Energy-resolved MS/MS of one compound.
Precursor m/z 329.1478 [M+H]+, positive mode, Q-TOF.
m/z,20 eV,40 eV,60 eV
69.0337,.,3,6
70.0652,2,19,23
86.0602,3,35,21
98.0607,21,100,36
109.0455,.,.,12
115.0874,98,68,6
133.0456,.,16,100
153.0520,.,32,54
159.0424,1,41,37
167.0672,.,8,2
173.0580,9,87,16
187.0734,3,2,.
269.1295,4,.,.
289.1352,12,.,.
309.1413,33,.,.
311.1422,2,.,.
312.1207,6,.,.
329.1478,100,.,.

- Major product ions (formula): 309.1413 C16H19F2N2O2+, 289.1352 C16H18FN2O2+, 173.0580 C9H8F3+, 159.0424 C8H6F3+, 115.0874 C5H11N2O+, 98.0607 C5H8NO+, 86.0602 C4H8NO+, 70.0652 C4H8N+
- Formula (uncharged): C16H19F3N2O2
- Can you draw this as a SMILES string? CC(CC(=O)N1CCC(C(N)=O)C1)c1ccc(C(F)(F)F)cc1
